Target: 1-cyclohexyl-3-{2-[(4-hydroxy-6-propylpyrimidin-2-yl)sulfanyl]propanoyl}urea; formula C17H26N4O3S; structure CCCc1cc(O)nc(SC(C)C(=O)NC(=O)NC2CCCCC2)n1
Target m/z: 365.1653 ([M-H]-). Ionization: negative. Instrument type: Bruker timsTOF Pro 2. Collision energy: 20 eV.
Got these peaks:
Product m/z  I(rel) %  ion
152.0837  18
197.0768  4  C9H13N2OS-
223.0549  47  C10H11N2O2S-
240.0817  100  C10H14N3O2S-
365.1656  7  C17H25N4O3S-
CCS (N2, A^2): 195.1
